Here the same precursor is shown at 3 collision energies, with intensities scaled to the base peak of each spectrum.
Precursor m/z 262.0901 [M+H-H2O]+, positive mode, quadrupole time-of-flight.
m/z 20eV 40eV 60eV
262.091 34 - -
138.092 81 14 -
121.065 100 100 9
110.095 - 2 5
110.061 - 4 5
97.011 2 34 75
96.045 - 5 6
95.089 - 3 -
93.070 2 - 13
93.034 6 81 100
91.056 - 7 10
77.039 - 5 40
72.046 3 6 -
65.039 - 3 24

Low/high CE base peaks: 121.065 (C8H9O+) / 93.034 (C6H5O+).
Peak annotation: 138.092 C8H12NO+; 121.065 C8H9O+; 97.011 C5H5S+; 93.070 C7H9+; 93.034 C6H5O+; 77.039 C6H5+; 65.039 C5H5+
Determine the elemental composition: C14H17NO3S
Canonical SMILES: c1sccc1CC(=O)NC1C2CCC(C2)C1C(=O)O
Proposed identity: 3-[2-(thiophen-3-yl)acetamido]bicyclo[2.2.1]heptane-2-carboxylic acid
